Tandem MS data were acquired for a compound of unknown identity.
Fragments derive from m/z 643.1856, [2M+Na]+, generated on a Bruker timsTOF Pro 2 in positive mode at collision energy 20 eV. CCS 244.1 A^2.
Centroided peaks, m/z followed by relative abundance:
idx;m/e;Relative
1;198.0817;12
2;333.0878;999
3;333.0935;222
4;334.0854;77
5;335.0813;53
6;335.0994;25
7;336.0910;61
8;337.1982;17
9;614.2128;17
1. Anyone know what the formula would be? C14H18N2O4S
2. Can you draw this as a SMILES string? O(C)C1CN(C(=O)c2cccc(S(=O)(=O)NCC=C)c2)C1
